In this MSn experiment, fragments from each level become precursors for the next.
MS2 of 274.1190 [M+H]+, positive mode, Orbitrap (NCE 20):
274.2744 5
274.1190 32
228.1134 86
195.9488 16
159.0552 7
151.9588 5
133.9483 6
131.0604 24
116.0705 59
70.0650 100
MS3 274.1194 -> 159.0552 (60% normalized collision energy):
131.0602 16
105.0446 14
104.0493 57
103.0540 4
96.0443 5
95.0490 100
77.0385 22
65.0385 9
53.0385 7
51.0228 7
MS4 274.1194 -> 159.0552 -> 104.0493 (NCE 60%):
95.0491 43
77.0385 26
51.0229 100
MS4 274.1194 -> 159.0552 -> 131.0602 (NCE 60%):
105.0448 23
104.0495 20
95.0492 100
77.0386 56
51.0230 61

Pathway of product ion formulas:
C14H16N3O3+ -(C5H9NO2)-> C9H7N2O+ -(C2HNO)-> C7H6N+
C14H16N3O3+ -(C5H9NO2)-> C9H7N2O+ -(CO)-> C8H7N2+
{"formula": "C14H15N3O3", "smiles": "O=C(O)C1CCCN1C(=O)Cc1[nH]nc2ccccc12"}
